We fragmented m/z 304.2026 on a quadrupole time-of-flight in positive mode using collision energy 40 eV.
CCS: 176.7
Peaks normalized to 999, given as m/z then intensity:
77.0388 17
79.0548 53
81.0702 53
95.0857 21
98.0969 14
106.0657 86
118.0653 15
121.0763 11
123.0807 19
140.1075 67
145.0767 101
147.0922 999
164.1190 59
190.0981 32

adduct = [M+H]+
formula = C17H25N3O2
smiles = Cc1ncc2c(n1)CCCC2NC(=O)CC1(O)CCCCC1
